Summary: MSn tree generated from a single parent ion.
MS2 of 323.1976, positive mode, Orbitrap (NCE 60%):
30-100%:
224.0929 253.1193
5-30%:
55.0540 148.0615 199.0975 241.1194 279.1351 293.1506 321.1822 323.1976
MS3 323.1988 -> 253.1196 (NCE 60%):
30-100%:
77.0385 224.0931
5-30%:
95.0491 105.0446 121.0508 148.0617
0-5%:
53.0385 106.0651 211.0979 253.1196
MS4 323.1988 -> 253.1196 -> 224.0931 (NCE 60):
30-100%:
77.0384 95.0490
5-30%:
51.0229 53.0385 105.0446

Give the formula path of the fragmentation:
C18H23N6+ -(C5H10)-> C13H13N6+ -(CH3N)-> C12H10N5+
Precursor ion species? [M+H]+. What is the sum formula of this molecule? C18H22N6. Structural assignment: CC1CCN(c2nc(Nc3ccccc3)c3cnn(C)c3n2)CC1.
